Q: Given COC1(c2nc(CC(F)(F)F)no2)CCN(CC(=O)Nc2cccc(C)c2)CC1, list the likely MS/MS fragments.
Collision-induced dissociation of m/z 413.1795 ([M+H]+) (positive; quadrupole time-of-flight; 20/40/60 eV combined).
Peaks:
strong (>30%): 278.112 413.181
medium (5-30%): 120.081 205.059 234.086 246.086 248.101
weak (<5%): 137.033 381.154
CCS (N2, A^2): 204.0
